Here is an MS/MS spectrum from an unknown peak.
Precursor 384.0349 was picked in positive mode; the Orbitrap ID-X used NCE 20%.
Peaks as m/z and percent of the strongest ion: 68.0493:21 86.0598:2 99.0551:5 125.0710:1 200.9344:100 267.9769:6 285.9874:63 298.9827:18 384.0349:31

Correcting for [M+H]+, the parent compound comes out at 384.0349 - 1.0073 = 383.0276 Da.
Elemental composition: C15H15BrFN3O3, -1.2 ppm, RDBE 9.
Product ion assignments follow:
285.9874 C11H10BrFNO2+, loss of C4H6N2O
267.9769 C11H8BrFNO+, loss of C4H8N2O2
200.9344 C7H3BrFO+, loss of C8H13N3O2
99.0551 C4H7N2O+, loss of C11H9BrFNO2
68.0493 C4H6N+, loss of C11H10BrFN2O3
In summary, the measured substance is N1(C(=O)c2cc(F)cc(Br)c2)CC(O)CC1c1nnc(CC)o1, of composition C15H15BrFN3O3.
